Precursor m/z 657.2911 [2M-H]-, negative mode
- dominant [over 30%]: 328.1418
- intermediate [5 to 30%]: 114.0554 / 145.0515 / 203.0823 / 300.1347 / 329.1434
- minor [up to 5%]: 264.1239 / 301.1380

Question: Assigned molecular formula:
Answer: C16H19N5O3
Question: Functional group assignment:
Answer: carboxylic acid; amide; benzene ring; pyrrolidine
Question: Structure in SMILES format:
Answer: O=C(O)C1CCN(C(=O)CCCn2nnc(-c3ccccc3)n2)C1
Question: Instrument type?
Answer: Bruker timsTOF Pro 2
Question: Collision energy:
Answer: 40 eV
Question: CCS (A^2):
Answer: 250.3
